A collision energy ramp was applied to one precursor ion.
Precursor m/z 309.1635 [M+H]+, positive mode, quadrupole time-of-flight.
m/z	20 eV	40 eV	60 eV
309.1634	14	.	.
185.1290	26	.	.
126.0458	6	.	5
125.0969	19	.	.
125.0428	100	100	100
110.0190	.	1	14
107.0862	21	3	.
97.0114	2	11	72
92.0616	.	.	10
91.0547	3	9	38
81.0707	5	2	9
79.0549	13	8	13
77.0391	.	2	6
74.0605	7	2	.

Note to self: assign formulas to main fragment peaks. 185.1290 C9H17N2O2+; 125.0969 C8H13O+; 125.0428 C7H9S+; 110.0190 C6H6S+; 107.0862 C8H11+; 97.0114 C5H5S+; 91.0547 C7H7+; 79.0549 C6H7+
MolecularFormula: C16H24N2O2S
Structural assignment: Cc1ccc(C(C)NC(=O)NC2CCOC(C3CC3)C2)s1
